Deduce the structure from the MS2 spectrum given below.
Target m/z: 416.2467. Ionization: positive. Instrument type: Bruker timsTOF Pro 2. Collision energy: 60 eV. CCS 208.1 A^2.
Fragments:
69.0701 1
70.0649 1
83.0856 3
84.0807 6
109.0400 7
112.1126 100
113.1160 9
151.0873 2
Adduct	[M+H]+
Formula	C22H30FN5O2
Smiles	Cc1c(C(=O)Nc2cc(NC(=O)CN3CCCCC3C)ccc2F)cnn1C(C)C
